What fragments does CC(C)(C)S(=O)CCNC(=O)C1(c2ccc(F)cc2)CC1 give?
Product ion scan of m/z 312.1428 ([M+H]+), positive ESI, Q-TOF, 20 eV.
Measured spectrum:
- [76.023, 14] [C2H6NS+]
- [135.061, 22] [C9H8F+]
- [163.056, 20] [C10H8FO+]
- [206.099, 8] [C12H13FNO+]
- [238.070, 3] [C12H13FNOS+]
- [256.081, 100] [C12H15FNO2S+]
